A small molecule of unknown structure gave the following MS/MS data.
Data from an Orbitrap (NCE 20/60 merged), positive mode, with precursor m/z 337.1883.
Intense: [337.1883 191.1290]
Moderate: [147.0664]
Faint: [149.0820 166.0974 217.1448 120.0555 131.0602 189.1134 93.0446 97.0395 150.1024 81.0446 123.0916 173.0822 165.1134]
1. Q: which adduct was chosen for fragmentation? [M+H]+
2. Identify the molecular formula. C17H20N8
3. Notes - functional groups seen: aniline nitrogen, nitrile, piperazine, pyrrolidine, pyrimidine
4. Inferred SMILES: N#Cc1nccnc1N1CCN(c2nccc(N3CCCC3)n2)CC1
